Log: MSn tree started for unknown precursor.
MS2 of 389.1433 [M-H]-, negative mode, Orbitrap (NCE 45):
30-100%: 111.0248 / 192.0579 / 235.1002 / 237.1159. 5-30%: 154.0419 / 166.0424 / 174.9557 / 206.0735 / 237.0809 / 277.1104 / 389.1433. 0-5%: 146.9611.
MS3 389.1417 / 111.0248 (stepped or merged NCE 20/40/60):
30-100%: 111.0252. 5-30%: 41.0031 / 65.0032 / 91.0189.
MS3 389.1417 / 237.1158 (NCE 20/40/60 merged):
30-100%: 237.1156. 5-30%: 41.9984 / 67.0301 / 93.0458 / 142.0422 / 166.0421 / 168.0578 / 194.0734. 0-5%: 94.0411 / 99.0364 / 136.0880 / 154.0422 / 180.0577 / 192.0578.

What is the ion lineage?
C19H19F2N4O3-, minus C13H15FN4O2 gives C6H4FO-
C19H19F2N4O3-, minus C8H5FO2 gives C11H14FN4O-
1. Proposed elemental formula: C19H20F2N4O3
2. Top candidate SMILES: Cc1nc(N2CC3CN(C(=O)COc4ccccc4F)CC3C2)[nH]c(=O)c1F
